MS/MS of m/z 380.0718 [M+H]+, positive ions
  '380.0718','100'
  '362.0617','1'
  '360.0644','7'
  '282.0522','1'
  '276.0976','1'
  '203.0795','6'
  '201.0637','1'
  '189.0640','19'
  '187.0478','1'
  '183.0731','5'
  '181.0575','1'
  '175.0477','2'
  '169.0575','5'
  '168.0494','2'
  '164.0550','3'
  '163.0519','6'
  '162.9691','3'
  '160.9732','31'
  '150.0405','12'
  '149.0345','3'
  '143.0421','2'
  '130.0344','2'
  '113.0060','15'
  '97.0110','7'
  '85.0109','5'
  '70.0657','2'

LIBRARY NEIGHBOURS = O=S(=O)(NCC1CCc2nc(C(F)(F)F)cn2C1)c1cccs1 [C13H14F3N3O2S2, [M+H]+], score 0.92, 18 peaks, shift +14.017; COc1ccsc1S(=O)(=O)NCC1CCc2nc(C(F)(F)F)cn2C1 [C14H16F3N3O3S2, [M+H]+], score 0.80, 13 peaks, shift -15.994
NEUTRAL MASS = 379.0636
FORMULA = C14H16F3N3O2S2
FRAGMENTS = 360.0644 C14H16F2N3O2S2+; 203.0795 C9H10F3N2+; 189.0640 C8H8F3N2+; 183.0731 C9H9F2N2+; 169.0575 C8H7F2N2+; 160.9732 C5H5O2S2+; 97.0110 C5H5S+; 85.0109 C4H5S+
SMILES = Cc1ccc(S(=O)(=O)NCC2CCc3nc(C(F)(F)F)cn3C2)s1
INSTRUMENT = Bruker timsTOF Pro 2
COLLISION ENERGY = stepped 20/40/60 eV
CCS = 178.4
